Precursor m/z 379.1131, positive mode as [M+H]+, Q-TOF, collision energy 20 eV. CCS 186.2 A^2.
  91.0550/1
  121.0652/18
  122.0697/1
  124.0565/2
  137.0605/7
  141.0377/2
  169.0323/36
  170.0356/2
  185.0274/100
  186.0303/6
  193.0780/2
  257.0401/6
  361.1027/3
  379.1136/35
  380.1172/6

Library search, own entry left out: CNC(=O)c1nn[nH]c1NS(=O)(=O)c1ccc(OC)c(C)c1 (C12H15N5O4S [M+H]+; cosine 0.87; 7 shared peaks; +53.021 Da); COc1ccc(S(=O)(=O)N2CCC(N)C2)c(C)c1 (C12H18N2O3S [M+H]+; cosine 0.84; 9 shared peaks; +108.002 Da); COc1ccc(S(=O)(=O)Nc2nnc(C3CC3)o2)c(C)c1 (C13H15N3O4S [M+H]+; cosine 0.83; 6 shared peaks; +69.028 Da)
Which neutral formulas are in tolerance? C18H19FN2O4S (+2.3 ppm), C20H20ClFO4 (+6.4 ppm), C10H18ClF3N6O4 (+7.4 ppm); 152 CHNOPSFCl formulas within 10 ppm
Molecular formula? C18H19FN2O4S
Compound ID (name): N-[1-(2-fluorophenyl)-2-oxopyrrolidin-3-yl]-4-methoxy-2-methylbenzene-1-sulfonamide
Structure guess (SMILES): COc1ccc(S(=O)(=O)NC2CCN(c3ccccc3F)C2=O)c(C)c1
